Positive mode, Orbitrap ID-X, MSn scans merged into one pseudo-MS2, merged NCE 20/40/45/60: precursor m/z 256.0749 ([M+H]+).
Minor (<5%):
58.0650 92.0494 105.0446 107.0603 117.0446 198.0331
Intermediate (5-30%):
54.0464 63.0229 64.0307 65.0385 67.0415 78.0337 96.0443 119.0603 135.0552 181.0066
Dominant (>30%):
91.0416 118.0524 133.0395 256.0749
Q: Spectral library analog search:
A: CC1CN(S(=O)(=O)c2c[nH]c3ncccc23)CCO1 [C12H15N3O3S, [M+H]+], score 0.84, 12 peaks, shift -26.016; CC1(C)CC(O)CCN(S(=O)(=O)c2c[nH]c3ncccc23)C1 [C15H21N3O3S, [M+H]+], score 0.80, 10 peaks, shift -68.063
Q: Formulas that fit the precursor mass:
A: C10H13N3O3S (-0.5 ppm), C9H15ClFNO4 (+1.0 ppm), C18H9NO (-3.1 ppm), C7H11F2N3O5 (+3.7 ppm), C10H11ClFN5 (-4.2 ppm); 11 CHNOPSFCl formulas within 5 ppm
Q: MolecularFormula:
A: C10H13N3O3S
Q: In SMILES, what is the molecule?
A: CC(O)CNS(=O)(=O)c1c[nH]c2ncccc12
